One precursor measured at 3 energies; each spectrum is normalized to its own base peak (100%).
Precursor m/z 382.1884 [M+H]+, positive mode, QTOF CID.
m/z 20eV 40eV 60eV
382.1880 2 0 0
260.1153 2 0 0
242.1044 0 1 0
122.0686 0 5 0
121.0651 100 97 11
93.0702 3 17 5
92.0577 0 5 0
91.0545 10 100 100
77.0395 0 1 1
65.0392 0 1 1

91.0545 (C7H7+) becomes the base peak at high energy, while 121.0651 (C8H9O+) holds that role at low energy.
{"fragments": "121.0651 C8H9O+, 93.0702 C7H9+, 91.0545 C7H7+", "formula": "C20H23N5O3", "smiles": "COc1ccccc1CN(CC1CCCO1)C(=O)c1ccnc2c1nnn2C"}
